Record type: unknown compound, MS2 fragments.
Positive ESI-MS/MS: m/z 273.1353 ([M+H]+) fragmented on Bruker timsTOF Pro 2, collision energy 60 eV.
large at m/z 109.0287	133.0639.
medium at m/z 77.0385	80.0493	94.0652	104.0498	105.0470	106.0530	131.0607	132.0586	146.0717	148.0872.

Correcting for [M+H]+, the parent compound comes out at 273.1353 - 1.0073 = 272.1280 Da.
20 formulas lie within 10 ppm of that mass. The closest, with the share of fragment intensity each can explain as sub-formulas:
C11H17FN4O3 -1.6 ppm, 88%
C14H16N4O2 +2.6 ppm, 96%
C12H21N2O3P -3.5 ppm, 94%
C9H17ClN8 +5.7 ppm, 88%
C11H20N4O2S -9.8 ppm, 84%
Of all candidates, C14H16N4O2 explains the product ions best (+2.6 ppm, RDBE 9).
My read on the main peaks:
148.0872 C8H10N3+, loss of C6H7NO2
146.0717 C8H8N3+, loss of C6H9NO2
131.0607 C8H7N2+, loss of C6H10N2O2
109.0287 C6H5O2+, loss of C8H12N4
106.0530 C6H6N2+, loss of C8H11N2O2
105.0470 C6H5N2+, loss of C8H12N2O2
104.0498 C7H6N+, loss of C7H11N3O2
Fragment-to-structure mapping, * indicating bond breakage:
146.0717 *c1ccc(C2CCCN2*)nn1
109.0287 *C(=O)c1occc1C
Everything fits C(=O)(c1occc1C)N1CCCC1c1ccc(N)nn1, a C14H16N4O2 molecule.
